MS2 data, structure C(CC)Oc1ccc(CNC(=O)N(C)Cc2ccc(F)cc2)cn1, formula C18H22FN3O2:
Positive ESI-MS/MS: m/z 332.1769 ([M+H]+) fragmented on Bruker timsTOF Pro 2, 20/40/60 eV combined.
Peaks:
# s > 30 %
151.051 [C7H7N2O2+] / 290.131 [C15H17FN3O2+] / 332.177 [C18H23FN3O2+]
# m 5–30 %
105.045 / 109.046 [C7H6F+] / 133.040 / 193.098 [C10H13N2O2+]
# w ≤ 5 %
106.029 [C6H4NO+] / 108.045 [C6H6NO+] / 140.087 [C8H11FN+]
